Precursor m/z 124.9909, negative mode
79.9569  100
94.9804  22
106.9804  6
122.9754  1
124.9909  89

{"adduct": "[M-H]-", "formula": "C2H6O4S", "neutral_losses": "H2O (water) to 106.9804, CH2O (formaldehyde) to 94.9804", "diagnostic_ions": "79.9569 = SO3 radical anion", "smiles": "O=S(=O)(O)CCO", "name": "Isethionic acid", "instrument": "Orbitrap ID-X", "collision_energy": "NCE 20/45/60 merged"}
